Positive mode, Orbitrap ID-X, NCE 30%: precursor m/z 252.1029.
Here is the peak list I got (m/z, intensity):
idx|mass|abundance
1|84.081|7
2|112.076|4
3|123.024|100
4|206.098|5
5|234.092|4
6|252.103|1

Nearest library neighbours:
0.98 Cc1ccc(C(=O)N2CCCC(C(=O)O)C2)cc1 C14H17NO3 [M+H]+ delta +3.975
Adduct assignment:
[M+H]+
Possible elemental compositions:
C13H14FNO3 (-0.6 ppm), C8H15ClFN5O (+2.8 ppm), C8H14F5NO2 (+4.6 ppm); 9 CHNOPSFCl formulas within 5 ppm
State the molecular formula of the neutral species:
C13H14FNO3
Give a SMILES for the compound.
O=C(O)C1CCCN(C(=O)c2ccc(F)cc2)C1
